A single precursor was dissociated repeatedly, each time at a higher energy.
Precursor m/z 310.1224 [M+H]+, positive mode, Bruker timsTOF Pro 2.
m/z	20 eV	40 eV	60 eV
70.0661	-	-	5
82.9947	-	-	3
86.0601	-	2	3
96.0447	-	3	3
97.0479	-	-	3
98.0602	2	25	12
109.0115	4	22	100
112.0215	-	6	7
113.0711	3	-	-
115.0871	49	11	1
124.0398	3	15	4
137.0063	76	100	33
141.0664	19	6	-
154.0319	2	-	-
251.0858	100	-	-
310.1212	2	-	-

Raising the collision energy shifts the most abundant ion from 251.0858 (C12H15N2O2S+) to 109.0115 (C6H5S+).
Which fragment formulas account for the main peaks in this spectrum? 251.0858 C12H15N2O2S+, 141.0664 C6H9N2O2+, 137.0063 C7H5OS+, 124.0398 C6H6NO2+, 115.0871 C5H11N2O+, 109.0115 C6H5S+, 98.0602 C5H8NO+. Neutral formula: C14H19N3O3S. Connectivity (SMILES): s1cccc1C(CC(=O)N1CCC(C(N)=O)C1)NC(C)=O.
